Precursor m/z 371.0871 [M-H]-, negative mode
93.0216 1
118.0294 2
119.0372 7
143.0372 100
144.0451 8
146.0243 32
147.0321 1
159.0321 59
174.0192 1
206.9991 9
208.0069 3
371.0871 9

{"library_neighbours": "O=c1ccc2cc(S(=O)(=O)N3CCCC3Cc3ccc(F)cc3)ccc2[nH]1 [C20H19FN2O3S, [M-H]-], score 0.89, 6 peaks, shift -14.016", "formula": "C19H17FN2O3S", "fragments": "206.9991 C9H5NO3S-, 144.0451 C9H6NO-, 143.0372 C9H5NO-", "rdbe": "12", "groups": "sulfonamide, benzene ring, pyridine, aryl fluoride", "smiles": "Cc1cc(F)cc2c1CN(S(=O)(=O)c1ccc3[nH]c(=O)ccc3c1)CC2", "name": "6-[(6-fluoro-8-methyl-1,2,3,4-tetrahydroisoquinolin-2-yl)sulfonyl]-1,2-dihydroquinolin-2-one", "instrument": "Orbitrap ID-X", "collision_energy": "NCE 45%"}
